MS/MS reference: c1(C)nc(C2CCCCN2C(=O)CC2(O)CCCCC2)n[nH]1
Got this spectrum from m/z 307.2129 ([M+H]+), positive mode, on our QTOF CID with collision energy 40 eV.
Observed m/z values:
84.081 100 C5H10N+
84.056 99 C3H6N3+
167.130 91 C8H15N4+
95.086 45 C7H11+
150.103 23 C8H12N3+
193.109 15 C9H13N4O+
123.081 6 C8H11O+
67.055 5 C5H7+
122.072 3 C6H8N3+
165.114 3 C8H13N4+
81.071 3 C6H9+
176.082 2 C9H10N3O+
148.087 2 C8H10N3+
93.071 2 C7H9+
CCS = 174.0
